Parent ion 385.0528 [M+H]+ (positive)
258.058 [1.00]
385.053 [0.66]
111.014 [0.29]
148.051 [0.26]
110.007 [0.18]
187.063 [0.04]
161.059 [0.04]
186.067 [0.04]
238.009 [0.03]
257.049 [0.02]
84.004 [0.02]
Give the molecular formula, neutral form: C18H13ClN4O2S
Annotated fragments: 238.009 C11H9ClNOS+, 148.051 C7H6N3O+, 111.014 C5H5NS+, 110.007 C5H4NS+
SMILES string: O=c1c2ccncc2ncn1Cc1csc(COc2ccc(Cl)cc2)n1
Instrument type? Bruker timsTOF Pro 2
Energy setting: stepped 20/40/60 eV
Collision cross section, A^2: 176.3
